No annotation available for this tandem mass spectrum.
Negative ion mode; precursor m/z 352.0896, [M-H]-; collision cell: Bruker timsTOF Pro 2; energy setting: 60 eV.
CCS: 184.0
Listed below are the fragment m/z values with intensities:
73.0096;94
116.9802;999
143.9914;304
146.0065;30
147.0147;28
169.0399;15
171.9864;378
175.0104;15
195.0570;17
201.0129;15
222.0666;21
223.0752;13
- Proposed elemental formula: C16H20ClN3O2S
- Proposed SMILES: CC(O)CN1CCN(C(=O)c2c[nH]cc2-c2ccc(Cl)s2)CC1
- Chemical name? (2S)-1-{4-[4-(5-chlorothiophen-2-yl)-1H-pyrrole-3-carbonyl]piperazin-1-yl}propan-2-ol
